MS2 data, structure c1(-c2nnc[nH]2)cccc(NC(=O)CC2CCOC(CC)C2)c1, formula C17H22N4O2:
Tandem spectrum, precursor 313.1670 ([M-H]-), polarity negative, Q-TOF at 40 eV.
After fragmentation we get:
abundant (30-100%): 159.068. less abundant (5-30%): 158.060,185.047,313.168. low abundance (0-5%): 131.061,199.063,271.145.
